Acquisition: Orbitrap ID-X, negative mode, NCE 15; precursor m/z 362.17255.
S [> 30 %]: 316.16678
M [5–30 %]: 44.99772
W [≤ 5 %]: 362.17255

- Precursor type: [M+HCOO]-
- Formula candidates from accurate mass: C8H25FN7O3P (+0.9 ppm), C17H23N3O3 (+1.3 ppm), C14H24FN3O4 (-2.3 ppm), C15H28NO4P (-3.9 ppm), C16H28ClNO3 (-4.5 ppm); 13 CHNOPSFCl formulas within 5 ppm
- Formula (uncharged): C17H23N3O3
- What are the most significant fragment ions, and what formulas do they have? 316.16678 C17H22N3O3-
- Structure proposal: C1(C(=O)N2CCC(NC(=O)NCc3cccc(O)c3)CC2)CC1
